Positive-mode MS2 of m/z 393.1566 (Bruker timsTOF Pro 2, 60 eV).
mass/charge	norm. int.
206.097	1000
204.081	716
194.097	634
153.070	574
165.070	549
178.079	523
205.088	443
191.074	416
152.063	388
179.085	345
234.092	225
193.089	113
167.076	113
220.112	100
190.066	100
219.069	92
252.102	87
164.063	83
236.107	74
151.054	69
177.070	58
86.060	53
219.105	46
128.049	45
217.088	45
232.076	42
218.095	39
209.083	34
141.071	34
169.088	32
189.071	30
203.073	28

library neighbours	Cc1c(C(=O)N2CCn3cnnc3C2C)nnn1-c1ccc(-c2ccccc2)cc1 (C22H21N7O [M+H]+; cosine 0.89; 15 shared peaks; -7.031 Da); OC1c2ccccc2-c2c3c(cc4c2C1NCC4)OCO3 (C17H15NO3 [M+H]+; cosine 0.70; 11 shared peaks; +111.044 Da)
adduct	[M+H]+
candidate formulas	C21H20N4O4 (+2.2 ppm), C13H28O13 (-9.4 ppm), C15H31ClFO6P (-9.6 ppm), C17H30ClN2O2PS (+10.0 ppm); 139 CHNOPSFCl formulas within 10 ppm
formula	C21H20N4O4
smiles	Cc1c(C(=O)N2CCOCC2C(=O)O)nnn1-c1ccc(-c2ccccc2)cc1
